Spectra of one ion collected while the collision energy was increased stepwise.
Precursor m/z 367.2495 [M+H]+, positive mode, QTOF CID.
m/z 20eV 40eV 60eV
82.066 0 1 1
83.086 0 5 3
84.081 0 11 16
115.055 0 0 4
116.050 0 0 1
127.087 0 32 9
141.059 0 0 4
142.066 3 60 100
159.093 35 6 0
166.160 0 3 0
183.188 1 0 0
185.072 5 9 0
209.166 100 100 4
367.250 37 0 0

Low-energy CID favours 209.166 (C12H21N2O+), whereas high-energy CID favours 142.066 (C10H8N+).
FRAGMENTS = 209.166 C12H21N2O+, 159.093 C10H11N2+, 142.066 C10H8N+, 127.087 C6H11N2O+, 84.081 C5H10N+
FORMULA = C22H30N4O
SMILES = O=C(NCc1cccc2cccnc12)NC1CCN(C2CCCCC2)CC1
